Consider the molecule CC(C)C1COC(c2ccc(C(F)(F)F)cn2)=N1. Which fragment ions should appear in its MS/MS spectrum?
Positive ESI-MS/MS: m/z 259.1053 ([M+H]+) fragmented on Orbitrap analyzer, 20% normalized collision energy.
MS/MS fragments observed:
peak_mz = [45.0335, 69.0697, 173.0321, 191.0426, 203.0426, 259.1050]
intensity = [2, 15, 24, 5, 2, 100]
annotation = ["C2H5O+", "C5H9+", "C7H4F3N2+", "C7H6F3N2O+", "C8H6F3N2O+", "C12H14F3N2O+"]
